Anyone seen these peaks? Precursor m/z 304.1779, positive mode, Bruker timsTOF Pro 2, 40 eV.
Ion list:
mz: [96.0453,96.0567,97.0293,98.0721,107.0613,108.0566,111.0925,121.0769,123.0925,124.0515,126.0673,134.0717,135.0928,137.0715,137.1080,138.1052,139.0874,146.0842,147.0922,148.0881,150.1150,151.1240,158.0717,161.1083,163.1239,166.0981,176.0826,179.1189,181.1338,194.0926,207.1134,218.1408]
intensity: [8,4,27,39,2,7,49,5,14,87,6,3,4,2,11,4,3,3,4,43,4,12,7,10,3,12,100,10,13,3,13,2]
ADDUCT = [M+H]+
FORMULA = C15H21N5O2
SMILES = Cc1cc(NC(=O)C2CCOC2c2c(C)nn(C)c2C)[nH]n1
